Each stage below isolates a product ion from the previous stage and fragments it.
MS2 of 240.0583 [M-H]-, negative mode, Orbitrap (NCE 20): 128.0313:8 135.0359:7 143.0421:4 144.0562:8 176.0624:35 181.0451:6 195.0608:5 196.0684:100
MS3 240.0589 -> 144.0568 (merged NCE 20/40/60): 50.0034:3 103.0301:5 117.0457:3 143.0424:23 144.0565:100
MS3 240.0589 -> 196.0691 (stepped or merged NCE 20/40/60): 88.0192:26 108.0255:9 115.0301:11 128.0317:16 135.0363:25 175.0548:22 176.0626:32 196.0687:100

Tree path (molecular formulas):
C10H8F2N3O2- -(C2H2F2O2)-> C8H6N3-
C10H8F2N3O2- -(CO2)-> C9H8F2N3-
Formula: C10H9F2N3O2
Smiles: Cc1nn(CC(=O)O)c2nc(C(F)F)ccc12
